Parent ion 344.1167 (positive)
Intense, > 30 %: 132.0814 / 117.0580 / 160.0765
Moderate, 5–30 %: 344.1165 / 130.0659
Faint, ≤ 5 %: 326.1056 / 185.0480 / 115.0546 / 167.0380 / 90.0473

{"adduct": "[M+H]+", "formula": "C18H18ClN3O2", "fragments": "160.0765 C10H10NO+; 132.0814 C9H10N+; 117.0580 C8H7N+", "smiles": "CC(=O)Nc1ccc(NC(=O)C2CCCc3cccnc32)c(Cl)c1", "instrument": "Bruker timsTOF Pro 2", "collision_energy": "stepped 20/40/60 eV", "ccs": "185.6"}
